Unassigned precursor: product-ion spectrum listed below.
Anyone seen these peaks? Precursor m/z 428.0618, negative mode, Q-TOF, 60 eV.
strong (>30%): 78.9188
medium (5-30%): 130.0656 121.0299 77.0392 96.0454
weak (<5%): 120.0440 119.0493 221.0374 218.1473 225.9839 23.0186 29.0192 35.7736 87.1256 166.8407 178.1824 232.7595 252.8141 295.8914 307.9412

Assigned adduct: [M-H]-. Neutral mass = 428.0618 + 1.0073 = 429.0691 Da.
The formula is C20H20BrN3O3 (+0.6 ppm, RDBE 12).
Given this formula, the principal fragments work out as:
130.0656 C9H8N-, loss of C11H11BrN2O3
120.0440 C7H6NO-, loss of C13H13BrN2O2
119.0493 C8H7O-, loss of C12H12BrN3O2
96.0454 C5H6NO-, loss of C15H13BrN2O2
78.9188 Br-, loss of C20H19N3O3; bromide
77.0392 C6H5-, loss of C14H14BrN3O3
Annotated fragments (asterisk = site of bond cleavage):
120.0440 *NC(=O)c1ccccc1
77.0392 *c1ccccc1
Verdict: CC(NC(=O)c1ccccc1)C(=O)N1CCNC(=O)C1c1ccc(Br)cc1 (formula C20H20BrN3O3).
